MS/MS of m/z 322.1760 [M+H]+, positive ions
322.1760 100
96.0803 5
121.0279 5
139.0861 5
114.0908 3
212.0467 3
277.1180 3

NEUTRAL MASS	321.1689
FORMULA	C16H23N3O4
CLASS	Benzene and substituted derivatives / Benzoic acids and derivatives
SMILES	CCOC(=O)c1ccc(OC(=O)CCCCCN=C(N)N)cc1
NAME	gabexate
INSTRUMENT	Orbitrap ID-X
COLLISION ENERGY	20% (normalized)
